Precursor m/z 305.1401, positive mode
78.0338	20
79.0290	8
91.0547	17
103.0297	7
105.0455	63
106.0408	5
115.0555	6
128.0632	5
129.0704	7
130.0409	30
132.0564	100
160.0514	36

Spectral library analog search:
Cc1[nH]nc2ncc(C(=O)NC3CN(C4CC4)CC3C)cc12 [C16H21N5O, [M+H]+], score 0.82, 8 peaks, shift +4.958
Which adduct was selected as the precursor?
[M+H]+
Formula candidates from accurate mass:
C18H16N4O (+1.4 ppm), C11H22F2O7 (-1.8 ppm), C16H21N2O2P (-4.1 ppm), C17H20O5 (+5.8 ppm), C15H22F2O2S (+6.5 ppm); 34 CHNOPSFCl formulas within 10 ppm
Formula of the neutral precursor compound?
C18H16N4O
Annotate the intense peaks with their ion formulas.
160.0514 C8H6N3O+, 132.0564 C7H6N3+, 130.0409 C7H4N3+, 129.0704 C10H9+, 128.0632 C10H8+, 115.0555 C9H7+, 91.0547 C7H7+, 78.0338 C5H4N+
Any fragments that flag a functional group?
91.0547 = benzyl/tropylium
What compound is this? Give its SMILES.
O=C(c1cnc2nccnc2c1)N1CCC(c2ccccc2)C1
Which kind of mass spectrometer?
Bruker timsTOF Pro 2
Which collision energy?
60 eV
CCS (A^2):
174.8
